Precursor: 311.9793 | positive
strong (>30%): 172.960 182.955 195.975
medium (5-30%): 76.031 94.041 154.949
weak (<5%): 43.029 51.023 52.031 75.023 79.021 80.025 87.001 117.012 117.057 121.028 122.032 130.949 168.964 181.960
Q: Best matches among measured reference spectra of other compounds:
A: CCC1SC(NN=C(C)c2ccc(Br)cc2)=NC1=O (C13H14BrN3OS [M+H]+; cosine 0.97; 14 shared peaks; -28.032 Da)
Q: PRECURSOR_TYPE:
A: [M+H]+
Q: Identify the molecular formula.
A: C11H10BrN3OS
Q: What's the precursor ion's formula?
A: C11H11BrN3OS+
Q: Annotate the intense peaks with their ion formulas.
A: 195.975 C8H7BrN+, 154.949 C6H4Br+, 117.012 C3H5N2OS+, 76.031 C6H4+, 75.023 C6H3+
Q: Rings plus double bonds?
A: 8
Q: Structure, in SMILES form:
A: CC(=NNC1=NC(=O)CS1)c1ccc(Br)cc1
Q: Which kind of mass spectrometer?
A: Orbitrap ID-X
Q: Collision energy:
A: NCE 60%
